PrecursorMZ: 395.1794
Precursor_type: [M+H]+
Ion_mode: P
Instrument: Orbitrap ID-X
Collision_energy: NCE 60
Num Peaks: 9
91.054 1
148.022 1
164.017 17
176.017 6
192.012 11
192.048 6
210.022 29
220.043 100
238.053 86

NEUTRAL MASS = 394.1715
FORMULA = C23H26N2O2S
SMILES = CCn1ccc2sc(C)c(C(=O)N3CCC(Cc4ccccc4)CC3)c2c1=O
NAME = 3-(4-BENZYLPIPERIDINE-1-CARBONYL)-5-ETHYL-2-METHYL-4H,5H-THIENO[3,2-C]PYRIDIN-4-ONE
